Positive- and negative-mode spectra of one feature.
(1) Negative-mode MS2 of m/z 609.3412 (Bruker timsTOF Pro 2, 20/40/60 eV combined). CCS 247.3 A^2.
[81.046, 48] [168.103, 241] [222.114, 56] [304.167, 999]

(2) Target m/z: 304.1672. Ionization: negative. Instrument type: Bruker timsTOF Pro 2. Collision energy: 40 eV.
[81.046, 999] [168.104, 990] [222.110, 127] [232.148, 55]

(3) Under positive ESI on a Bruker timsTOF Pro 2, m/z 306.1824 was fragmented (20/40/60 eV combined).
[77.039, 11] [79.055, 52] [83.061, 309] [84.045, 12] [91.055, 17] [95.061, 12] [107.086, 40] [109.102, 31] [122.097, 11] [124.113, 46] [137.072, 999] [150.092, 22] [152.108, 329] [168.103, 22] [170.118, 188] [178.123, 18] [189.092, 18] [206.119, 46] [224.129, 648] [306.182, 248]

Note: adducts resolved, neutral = 305.1742 from 609.3412 as [2M-H]-; 305.1745 from 304.1672 as [M-H]-; 305.1751 from 306.1824 as [M+H]+.
{"formula": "C16H23N3O3", "fragments": "from the [M-H]- precursor, 168.104 C9H14NO2-, 81.046 C4H5N2-", "smiles": "Cc1cnn(CCC(=O)N2CCC(C(=O)O)C3CCCC32)c1"}
